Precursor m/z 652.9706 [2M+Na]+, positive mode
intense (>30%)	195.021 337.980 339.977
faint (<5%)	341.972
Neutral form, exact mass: 314.9903
MolecularFormula: C11H10ClN3O2S2
Structure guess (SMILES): CN1CCC(Sc2nnc(-c3ccc(Cl)s3)o2)C1=O
Which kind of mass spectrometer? Bruker timsTOF Pro 2
Energy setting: 40 eV
Collision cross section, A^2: 236.6
